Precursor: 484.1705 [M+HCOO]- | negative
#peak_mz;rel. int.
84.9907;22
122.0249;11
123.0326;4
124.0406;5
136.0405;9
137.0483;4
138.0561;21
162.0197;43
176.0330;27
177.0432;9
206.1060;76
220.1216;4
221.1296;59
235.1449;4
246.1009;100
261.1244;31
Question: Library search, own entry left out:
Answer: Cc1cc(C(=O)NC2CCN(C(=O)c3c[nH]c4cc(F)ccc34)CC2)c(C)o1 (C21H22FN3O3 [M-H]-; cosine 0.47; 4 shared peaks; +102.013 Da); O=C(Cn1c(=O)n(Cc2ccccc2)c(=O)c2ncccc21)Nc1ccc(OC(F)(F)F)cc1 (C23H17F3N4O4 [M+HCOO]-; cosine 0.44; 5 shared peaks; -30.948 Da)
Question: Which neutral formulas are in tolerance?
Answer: C21H24F3N3O4 (+0.9 ppm), C17H31F5NO2PS (-2.3 ppm), C19H29F3NO5P (-2.8 ppm), C13H23F2N9O6 (-3.7 ppm), C17H33Cl2F2NO5 (+4.4 ppm); 93 CHNOPSFCl formulas within 5 ppm
Question: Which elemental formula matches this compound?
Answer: C21H24F3N3O4
Question: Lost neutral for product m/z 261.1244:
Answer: C8H8F3NO3
Question: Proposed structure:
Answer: COc1cn(CC(=O)Nc2ccc(OC(F)(F)F)cc2)c(CN2CCCCC2)cc1=O
Question: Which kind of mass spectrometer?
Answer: Orbitrap ID-X
Question: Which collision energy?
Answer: NCE 60
